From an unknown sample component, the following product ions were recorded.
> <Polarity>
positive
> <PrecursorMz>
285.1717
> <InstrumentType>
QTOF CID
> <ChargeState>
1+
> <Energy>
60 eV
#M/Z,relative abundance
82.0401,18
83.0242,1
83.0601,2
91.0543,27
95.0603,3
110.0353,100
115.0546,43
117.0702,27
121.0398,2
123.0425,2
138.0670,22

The [M+H]+ assignment implies a neutral mass of 285.1717 - 1.0073 = 284.1644 Da.
For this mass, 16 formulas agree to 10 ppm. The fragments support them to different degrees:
C8H22ClFN8 +1.5 ppm, 61%
C13H21FN4O2 -1.5 ppm, 83%
C16H20N4O +2.5 ppm, 100%
C13H24N4OS -9.4 ppm, 83%
Since C16H20N4O explains more fragment intensity than any rival, it was chosen (+2.5 ppm, RDBE 9).
Working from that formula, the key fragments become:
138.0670 C6H8N3O+, loss of C10H13N
117.0702 C9H9+, loss of C7H12N4O
115.0546 C9H7+, loss of C7H14N4O
110.0353 C4H4N3O+, loss of C12H17N
95.0603 C5H7N2+, loss of C11H14N2O
91.0543 C7H7+, loss of C9H14N4O; benzyl/tropylium
82.0401 C3H4N3+, loss of C13H17NO
Annotation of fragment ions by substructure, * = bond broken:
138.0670 *C(=O)Nc1cnn(CC)c1
117.0702 *C1Cc2ccccc2C1
115.0546 *C1Cc2ccccc2C1
110.0353 *C(=O)Nc1cnn(*)c1
So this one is 1-(2,3-dihydro-1H-inden-2-yl)-3-(1-ethyl-1H-pyrazol-4-yl)-1-methylurea, C16H20N4O, with SMILES N(C)(C(=O)Nc1cnn(CC)c1)C1Cc2ccccc2C1.
